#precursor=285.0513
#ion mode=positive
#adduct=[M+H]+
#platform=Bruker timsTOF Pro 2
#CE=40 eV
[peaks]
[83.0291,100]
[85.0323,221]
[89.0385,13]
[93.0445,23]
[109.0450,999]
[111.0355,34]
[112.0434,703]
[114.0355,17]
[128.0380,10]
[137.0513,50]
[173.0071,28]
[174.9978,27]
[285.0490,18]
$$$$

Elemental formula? C12H10F2N2O2S. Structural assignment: Cc1cc(S(=O)(=O)Nc2ccncc2F)ccc1F.
